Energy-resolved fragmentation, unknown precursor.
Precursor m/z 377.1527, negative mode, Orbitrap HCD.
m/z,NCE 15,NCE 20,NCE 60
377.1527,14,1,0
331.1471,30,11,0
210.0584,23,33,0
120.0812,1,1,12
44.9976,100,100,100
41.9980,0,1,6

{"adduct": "[M+HCOO]-", "fragments": "331.1471 C18H23N2O2S-, 210.0584 C10H12NO2S-", "formula": "C18H24N2O2S", "smiles": "c1(C(CCO)CCNC(=O)Nc2ccc(C)c(C)c2)cccs1"}
